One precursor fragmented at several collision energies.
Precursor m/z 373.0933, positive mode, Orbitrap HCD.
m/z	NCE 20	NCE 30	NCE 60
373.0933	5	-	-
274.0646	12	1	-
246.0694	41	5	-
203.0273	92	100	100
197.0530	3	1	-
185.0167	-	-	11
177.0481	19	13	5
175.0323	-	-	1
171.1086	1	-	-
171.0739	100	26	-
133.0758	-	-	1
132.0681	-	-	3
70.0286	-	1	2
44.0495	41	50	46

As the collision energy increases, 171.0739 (C5H10F3N2O+) gives way to 203.0273 (C10H7N2OS+) as the dominant ion.
{"adduct": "[M+H]+", "formula": "C15H15F3N4O2S", "smiles": "CC(NC(=O)Nc1csnc1-c1ccccc1)C(=O)NCC(F)(F)F"}
